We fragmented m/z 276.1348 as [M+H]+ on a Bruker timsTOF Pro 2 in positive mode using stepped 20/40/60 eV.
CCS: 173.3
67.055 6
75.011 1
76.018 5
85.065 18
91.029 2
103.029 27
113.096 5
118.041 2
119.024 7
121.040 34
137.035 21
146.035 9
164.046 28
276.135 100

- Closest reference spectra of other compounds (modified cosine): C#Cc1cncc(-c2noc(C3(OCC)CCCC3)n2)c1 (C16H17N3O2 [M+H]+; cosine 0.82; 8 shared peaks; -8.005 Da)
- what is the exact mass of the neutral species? 275.1270
- Formula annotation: C14H17N3O3
- MS2 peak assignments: 164.046 C7H6N3O2+, 137.035 C6H5N2O2+, 121.040 C6H5N2O+, 103.029 C6H3N2+, 85.065 C5H9O+
- What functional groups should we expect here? pyridine
- Translate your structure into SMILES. CCOC1(c2nc(-c3ccnc(O)c3)no2)CCCC1
